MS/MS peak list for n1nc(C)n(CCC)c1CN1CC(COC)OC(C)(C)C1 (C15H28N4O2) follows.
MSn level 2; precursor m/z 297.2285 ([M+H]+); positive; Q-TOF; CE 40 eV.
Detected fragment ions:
mz_values: [172.1339, 98.0969, 140.1075, 85.0887, 114.0916, 84.0811, 144.1388, 127.0997, 116.0711, 97.0650, 129.0914, 122.0969]
intensity_values: [100, 17, 8, 7, 6, 5, 4, 4, 3, 3, 2, 2]
assignment: ["C9H18NO2+", "C6H12N+", "C8H14NO+", "C5H11N+", "C6H12NO+", "C5H10N+", "C8H18NO+", null, "C5H10NO2+", "C6H9O+", "C7H13O2+", "C8H12N+"]
